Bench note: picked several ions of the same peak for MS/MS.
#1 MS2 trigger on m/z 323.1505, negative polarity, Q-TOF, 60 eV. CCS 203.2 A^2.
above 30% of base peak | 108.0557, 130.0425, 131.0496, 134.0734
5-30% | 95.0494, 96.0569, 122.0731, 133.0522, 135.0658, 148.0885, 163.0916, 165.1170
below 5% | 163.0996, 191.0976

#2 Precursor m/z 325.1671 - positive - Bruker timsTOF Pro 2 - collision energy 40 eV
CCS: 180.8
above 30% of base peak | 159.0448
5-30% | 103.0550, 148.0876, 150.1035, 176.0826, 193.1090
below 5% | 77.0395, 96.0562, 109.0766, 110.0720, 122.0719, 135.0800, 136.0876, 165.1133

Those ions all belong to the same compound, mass 324.1578 from 323.1505 as [M-H]-; 324.1598 from 325.1671 as [M+H]+.
Formula	C18H20N4O2
Fragments	from the [M-H]- precursor, 134.0734 C7H8N3-; 131.0496 C9H7O-; 130.0425 C7H4N3-; 108.0557 C5H6N3-; 96.0569 C4H6N3-
Name	1-(4-methyl-1-benzofuran-2-carbonyl)-3-(5-methyl-1H-1,2,4-triazol-3-yl)piperidine
Smiles	Cc1nc(C2CCCN(C(=O)c3cc4c(C)cccc4o3)C2)n[nH]1
